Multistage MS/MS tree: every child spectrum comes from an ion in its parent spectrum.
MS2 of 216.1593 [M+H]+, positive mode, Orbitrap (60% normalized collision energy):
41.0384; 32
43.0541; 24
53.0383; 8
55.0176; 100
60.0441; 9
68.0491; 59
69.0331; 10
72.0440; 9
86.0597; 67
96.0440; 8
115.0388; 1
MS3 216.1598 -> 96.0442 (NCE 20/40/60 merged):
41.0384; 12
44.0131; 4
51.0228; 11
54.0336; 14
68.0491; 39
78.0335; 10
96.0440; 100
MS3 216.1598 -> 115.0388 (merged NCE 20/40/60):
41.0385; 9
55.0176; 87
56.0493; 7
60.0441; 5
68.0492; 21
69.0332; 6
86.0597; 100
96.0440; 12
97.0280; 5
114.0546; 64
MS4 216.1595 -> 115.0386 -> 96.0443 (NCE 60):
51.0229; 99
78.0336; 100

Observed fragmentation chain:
C11H22NO3+ -(C6H16O2)-> C5H6NO+
C11H22NO3+ -(C6H15N)-> C5H7O3+
- What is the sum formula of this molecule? C11H21NO3
- What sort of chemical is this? Organic acids and derivatives > Carboxylic acids and derivatives > Amino acids, peptides, and analogues
- Name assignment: Hexaminolevulinate
- Give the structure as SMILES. CCCCCCOC(=O)CCC(=O)CN
